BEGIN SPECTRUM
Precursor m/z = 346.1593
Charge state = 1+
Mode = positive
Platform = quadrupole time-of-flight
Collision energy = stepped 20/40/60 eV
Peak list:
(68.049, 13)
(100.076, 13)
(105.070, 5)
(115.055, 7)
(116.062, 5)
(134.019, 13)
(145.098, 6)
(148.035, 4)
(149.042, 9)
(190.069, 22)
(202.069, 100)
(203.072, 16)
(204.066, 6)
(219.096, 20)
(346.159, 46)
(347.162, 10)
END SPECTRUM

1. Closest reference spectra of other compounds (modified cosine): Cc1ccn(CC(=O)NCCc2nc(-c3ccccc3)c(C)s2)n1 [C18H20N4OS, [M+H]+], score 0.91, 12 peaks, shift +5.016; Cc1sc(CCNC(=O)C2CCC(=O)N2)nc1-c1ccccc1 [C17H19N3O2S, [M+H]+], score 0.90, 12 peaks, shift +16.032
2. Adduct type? [M+H]+
3. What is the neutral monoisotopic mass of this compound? 345.1511
4. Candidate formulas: C9H25FN7O2PS (+2.4 ppm), C17H28ClNO2S (-2.6 ppm), C18H23N3O2S (+2.7 ppm), C13H29FNO4PS (-5.4 ppm), C16H22F3N3S (+9.8 ppm); 59 CHNOPSFCl formulas within 10 ppm
5. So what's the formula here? C18H23N3O2S
6. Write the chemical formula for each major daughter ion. 219.096 C12H15N2S+, 202.069 C12H12NS+, 190.069 C11H12NS+
7. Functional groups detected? amide, methoxy, secondary amine, benzene ring, pyrrolidine, thiazole
8. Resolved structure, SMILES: COC1CNC(C(=O)NCCc2nc(-c3ccccc3)c(C)s2)C1
